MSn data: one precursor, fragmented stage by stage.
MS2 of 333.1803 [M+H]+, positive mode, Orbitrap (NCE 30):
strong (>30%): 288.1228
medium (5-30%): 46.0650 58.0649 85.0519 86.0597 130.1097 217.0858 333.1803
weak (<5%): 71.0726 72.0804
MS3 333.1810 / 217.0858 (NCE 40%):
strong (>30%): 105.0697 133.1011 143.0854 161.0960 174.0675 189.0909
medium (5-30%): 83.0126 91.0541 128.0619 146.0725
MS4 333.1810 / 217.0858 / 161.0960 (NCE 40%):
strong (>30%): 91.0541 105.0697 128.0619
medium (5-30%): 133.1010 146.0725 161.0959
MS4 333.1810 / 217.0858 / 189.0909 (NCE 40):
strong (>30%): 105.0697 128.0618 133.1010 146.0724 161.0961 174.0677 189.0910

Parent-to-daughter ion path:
C18H25N2O4+, minus C5H12N2O gives C13H13O3+, minus C2O2 gives C11H13O+
C18H25N2O4+, minus C5H12N2O gives C13H13O3+, minus CO gives C12H13O2+
MolecularFormula:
C18H24N2O4
Translate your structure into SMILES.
c12ccc(OCC(=O)NCCN(C)C)c(C)c1oc(=O)c(C)c2C
